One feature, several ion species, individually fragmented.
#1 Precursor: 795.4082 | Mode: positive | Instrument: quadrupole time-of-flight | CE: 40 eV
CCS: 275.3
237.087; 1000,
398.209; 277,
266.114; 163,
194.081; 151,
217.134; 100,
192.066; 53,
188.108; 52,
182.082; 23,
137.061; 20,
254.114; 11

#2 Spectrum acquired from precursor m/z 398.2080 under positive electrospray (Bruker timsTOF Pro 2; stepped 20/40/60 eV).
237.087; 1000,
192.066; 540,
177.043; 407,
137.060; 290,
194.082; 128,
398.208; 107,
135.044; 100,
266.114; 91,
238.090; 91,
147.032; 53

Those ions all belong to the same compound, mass 397.2005 from 795.4082 as [2M+H]+; 397.2007 from 398.2080 as [M+H]+.
FORMULA: C22H27N3O4
FRAGMENTS: from the [M+H]+ precursor, 237.087 C11H13N2O4+; 194.082 C10H12NO3+; 192.066 C10H10NO3+; 137.060 C8H9O2+; 135.044 C8H7O2+
SMILES: COc1cc(CNC(=O)N2CC(C)(C)C2c2ccccc2)ccc1OCC(N)=O
NAME: N-{[4-(carbamoylmethoxy)-3-methoxyphenyl]methyl}-3,3-dimethyl-2-phenylazetidine-1-carboxamide
